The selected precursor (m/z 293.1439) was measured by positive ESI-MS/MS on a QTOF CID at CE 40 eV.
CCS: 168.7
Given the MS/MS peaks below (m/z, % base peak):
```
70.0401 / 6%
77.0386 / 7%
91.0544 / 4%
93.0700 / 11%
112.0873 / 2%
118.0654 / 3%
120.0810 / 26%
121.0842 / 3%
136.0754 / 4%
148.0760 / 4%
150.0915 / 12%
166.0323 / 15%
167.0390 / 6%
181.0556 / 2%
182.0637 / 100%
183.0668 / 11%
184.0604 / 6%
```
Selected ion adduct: [M+H]+. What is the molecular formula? C14H20N4OS. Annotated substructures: methoxy, thioether, pyridine. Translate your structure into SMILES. COc1c(C)cnc(CSc2nncn2C(C)C)c1C.
